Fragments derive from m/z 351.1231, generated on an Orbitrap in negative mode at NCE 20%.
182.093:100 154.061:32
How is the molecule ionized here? [M+Cl]-. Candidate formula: C16H20N4O3. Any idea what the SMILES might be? CCOc1ncc(NC(=O)Nc2ccccc2C)c(OCC)n1.
